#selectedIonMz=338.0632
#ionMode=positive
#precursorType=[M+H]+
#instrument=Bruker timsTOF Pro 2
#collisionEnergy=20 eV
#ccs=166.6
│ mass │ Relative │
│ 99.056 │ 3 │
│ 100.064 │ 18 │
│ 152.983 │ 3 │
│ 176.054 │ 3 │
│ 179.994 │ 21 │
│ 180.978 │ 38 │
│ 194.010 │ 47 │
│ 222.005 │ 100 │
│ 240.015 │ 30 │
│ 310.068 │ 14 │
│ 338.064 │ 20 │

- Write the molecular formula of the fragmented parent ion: C14H16N3O3S2+
- Assign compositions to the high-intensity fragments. 240.015 C10H10NO2S2+; 222.005 C10H8NOS2+; 194.010 C9H8NS2+; 179.994 C8H6NS2+; 100.064 C4H8N2O+
- Which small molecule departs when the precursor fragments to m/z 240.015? C4H6N2O
- Molecular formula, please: C14H15N3O3S2
- SMILES: Cc1nc(S(=O)(=O)N2CCNC(=O)C2)c(-c2ccccc2)s1
